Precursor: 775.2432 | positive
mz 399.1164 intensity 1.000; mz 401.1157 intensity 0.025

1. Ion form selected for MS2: [2M+Na]+
2. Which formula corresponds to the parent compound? C16H22F2N2O4S
3. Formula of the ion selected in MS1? C32H44F4N4NaO8S2+
4. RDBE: 6
5. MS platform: Bruker timsTOF Pro 2
6. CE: 20 eV
7. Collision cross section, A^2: 273.3
